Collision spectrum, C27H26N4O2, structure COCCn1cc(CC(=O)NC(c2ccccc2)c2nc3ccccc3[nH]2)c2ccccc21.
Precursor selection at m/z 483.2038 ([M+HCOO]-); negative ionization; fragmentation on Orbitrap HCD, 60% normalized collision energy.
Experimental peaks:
117.0452: 13 "C7H5N2-"; 206.0840: 15; 222.1026: 100 "C14H12N3-"
